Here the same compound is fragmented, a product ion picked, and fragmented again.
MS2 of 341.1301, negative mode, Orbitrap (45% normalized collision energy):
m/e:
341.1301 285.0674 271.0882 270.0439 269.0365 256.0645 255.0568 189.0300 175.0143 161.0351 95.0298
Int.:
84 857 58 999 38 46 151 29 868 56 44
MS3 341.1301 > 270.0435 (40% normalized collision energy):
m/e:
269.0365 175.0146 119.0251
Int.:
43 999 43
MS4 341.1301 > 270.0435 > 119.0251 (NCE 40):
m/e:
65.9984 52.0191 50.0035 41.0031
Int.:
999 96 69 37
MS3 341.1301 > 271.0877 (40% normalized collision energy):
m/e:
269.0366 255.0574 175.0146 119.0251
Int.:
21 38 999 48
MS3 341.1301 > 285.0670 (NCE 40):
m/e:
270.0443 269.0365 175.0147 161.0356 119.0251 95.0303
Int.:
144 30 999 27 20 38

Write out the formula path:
C19H18FN2O3- -(CH7FO2)-> C18H11N2O-
{"adduct": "[M-H]-", "formula": "C19H19FN2O3", "smiles": "CN1C(=O)C(C)(C)COc2cc(NC(=O)c3cccc(F)c3)ccc21"}
